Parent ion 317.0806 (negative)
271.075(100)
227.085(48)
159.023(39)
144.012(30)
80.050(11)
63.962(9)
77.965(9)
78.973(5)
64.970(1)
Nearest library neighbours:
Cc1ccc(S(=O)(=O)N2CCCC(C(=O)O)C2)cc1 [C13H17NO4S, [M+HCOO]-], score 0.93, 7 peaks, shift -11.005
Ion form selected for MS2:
[M+HCOO]-
Formulas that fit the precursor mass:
C12H9FN6O (+0.8 ppm), C10H18ClFO5 (-1.0 ppm), C9H18F2N2OS2 (-1.7 ppm), C11H16N2O4S (-2.5 ppm); 20 CHNOPSFCl formulas within 5 ppm
Based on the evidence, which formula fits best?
C11H16N2O4S
Q: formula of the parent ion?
C12H17N2O6S-
What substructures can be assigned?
carboxylic acid; sulfonamide; piperidine
What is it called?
1-[(1-methyl-1H-pyrrol-3-yl)sulfonyl]piperidine-4-carboxylic acid
Inferred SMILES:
Cn1ccc(S(=O)(=O)N2CCC(C(=O)O)CC2)c1
Instrument:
Orbitrap ID-X, MSn scans merged into one pseudo-MS2
Which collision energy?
stepped or merged NCE 15/20/40/60
